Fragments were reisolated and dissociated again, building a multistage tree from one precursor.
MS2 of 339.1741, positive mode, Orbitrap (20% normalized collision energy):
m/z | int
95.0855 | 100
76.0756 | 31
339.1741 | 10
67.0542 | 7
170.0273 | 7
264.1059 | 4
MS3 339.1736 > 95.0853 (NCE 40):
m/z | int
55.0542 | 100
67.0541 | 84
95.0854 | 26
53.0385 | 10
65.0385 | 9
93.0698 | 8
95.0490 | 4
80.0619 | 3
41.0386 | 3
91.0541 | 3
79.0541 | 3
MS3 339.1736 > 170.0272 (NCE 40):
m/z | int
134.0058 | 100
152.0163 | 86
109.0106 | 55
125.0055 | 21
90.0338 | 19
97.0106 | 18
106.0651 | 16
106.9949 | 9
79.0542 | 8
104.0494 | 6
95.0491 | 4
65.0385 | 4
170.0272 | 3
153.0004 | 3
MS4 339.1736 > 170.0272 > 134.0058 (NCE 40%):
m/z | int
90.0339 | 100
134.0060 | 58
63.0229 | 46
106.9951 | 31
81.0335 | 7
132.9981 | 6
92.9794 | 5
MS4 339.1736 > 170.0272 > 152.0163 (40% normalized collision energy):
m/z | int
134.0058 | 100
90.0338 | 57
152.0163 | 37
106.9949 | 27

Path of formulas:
C17H27N2O3S+ -(C10H16N2O3S)-> C7H11+
C17H27N2O3S+ -(C10H19NO)-> C7H8NO2S+ -(H4O2)-> C7H4NS+
C17H27N2O3S+ -(C10H19NO)-> C7H8NO2S+ -(H2O)-> C7H6NOS+
Q: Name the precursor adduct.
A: [M+H]+
Q: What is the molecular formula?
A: C17H26N2O3S
Q: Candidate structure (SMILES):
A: CN(CCO)S(=O)(=O)c1ccccc1CNC1CCC12CCC2
